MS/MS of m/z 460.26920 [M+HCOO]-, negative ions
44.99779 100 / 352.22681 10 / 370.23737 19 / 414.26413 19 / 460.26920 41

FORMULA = C25H37NO4
CLASS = Lipids and lipid-like molecules > Fatty Acyls > Eicosanoids
SMILES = CCNC(=O)CCCC=CCC1C(O)CC(O)C1C=CC(O)CCc1ccccc1
NAME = Bimatoprost
INSTRUMENT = Orbitrap ID-X
COLLISION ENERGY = merged NCE 15/20/60
